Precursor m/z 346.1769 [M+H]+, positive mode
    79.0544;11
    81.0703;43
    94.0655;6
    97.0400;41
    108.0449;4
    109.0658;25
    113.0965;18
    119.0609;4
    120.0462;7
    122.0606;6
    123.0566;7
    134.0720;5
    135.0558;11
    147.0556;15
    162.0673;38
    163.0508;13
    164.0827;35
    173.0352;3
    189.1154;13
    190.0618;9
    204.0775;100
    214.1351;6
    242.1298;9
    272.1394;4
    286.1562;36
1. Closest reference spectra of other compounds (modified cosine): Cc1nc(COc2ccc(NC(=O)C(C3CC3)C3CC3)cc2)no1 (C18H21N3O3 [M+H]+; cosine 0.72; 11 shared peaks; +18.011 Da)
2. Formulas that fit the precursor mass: C18H23N3O4 (+2.2 ppm), C16H28FN3S2 (-3.6 ppm), C12H25F2N3O6 (-4.4 ppm), C9H28N7O3PS (-4.6 ppm), C9H22F3N9S (+7.3 ppm); 47 CHNOPSFCl formulas within 10 ppm
3. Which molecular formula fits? C18H23N3O4
4. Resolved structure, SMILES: COC1(C(=O)Nc2ccc(OCc3noc(C)n3)cc2)CCCCC1
5. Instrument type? Bruker timsTOF Pro 2
6. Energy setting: 40 eV
7. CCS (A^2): 191.3
